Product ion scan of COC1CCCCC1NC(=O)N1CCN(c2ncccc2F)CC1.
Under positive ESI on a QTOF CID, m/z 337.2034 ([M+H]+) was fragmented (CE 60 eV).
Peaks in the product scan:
76.018=2.7 79.054=2.4 81.070=4.4 92.050=2.7 96.025=18.5 98.040=3.6 112.056=16.9 113.051=11.2 119.061=10.2 122.041=2.3 123.037=2.2 137.052=7.3 138.049=2.8 139.067=100.0 150.059=2.5 165.083=5.6 166.078=6.0
